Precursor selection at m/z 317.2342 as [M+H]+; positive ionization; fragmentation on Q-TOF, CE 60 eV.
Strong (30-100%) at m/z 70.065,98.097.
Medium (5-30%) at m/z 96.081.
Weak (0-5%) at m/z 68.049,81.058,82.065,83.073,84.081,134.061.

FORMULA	C18H28N4O
RDBE	7
GROUPS	amide; tertiary amine; benzene ring; piperidine; piperazine
SMILES	c1c(CN2CCN(C3CCCN(C)C3)CC2)cccc1C(N)=O
